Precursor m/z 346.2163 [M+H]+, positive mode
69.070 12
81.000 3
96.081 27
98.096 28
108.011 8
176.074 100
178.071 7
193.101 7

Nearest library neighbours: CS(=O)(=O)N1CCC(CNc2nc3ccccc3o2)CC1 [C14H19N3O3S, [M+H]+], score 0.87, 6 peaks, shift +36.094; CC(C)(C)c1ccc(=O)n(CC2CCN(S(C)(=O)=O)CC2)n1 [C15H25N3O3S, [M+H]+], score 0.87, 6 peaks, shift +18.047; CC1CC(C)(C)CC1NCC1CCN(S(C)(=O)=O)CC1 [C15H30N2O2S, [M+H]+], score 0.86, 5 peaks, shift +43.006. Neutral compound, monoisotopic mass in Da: 345.2086. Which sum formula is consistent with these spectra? C16H31N3O3S. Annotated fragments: 176.074 C7H14NO2S+, 98.096 C6H12N+, 96.081 C6H10N+. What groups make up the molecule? sulfonamide; urea; piperidine; long alkyl chain. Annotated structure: CC1CN(S(C)(=O)=O)CCC1NC(=O)NC1CCCCCCC1. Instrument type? Bruker timsTOF Pro 2. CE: 40 eV. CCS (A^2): 183.0.
